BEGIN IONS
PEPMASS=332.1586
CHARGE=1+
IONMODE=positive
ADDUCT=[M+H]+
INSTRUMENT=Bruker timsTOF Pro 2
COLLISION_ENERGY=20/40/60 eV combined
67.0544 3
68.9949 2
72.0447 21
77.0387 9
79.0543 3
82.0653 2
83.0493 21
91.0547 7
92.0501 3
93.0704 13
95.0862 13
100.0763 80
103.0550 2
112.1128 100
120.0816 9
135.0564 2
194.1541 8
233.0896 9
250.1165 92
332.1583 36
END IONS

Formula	C15H20F3N3O2
Groups	amide, trifluoromethyl
Smiles	N(C(=O)C1CCC1)C1(c2noc(C(F)(F)F)n2)CCCCCC1
